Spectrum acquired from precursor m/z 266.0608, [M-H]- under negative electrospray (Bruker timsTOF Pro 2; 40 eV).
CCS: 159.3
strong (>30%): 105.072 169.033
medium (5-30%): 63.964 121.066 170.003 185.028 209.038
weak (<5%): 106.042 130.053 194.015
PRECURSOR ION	C11H12N3O3S-
FRAGMENTS	169.033 C8H9O2S-; 105.072 C8H9-; 63.964 O2S-
FORMULA	C11H13N3O3S
RDBE	7
NAME	3-ethyl-N-(4-methyl-1,2,5-oxadiazol-3-yl)benzene-1-sulfonamide
SMILES	CCc1cccc(S(=O)(=O)Nc2nonc2C)c1
